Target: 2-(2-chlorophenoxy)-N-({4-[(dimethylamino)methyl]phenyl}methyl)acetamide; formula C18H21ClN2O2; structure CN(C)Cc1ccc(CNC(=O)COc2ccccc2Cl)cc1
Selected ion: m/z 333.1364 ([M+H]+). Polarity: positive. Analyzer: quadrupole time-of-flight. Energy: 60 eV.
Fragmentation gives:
# +, up to 5%
132.081, 142.065, 144.057
# ++, 5 to 30%
77.039, 103.054, 104.062, 111.000, 120.057, 160.076
# +++, over 30%
91.054, 115.055, 117.070
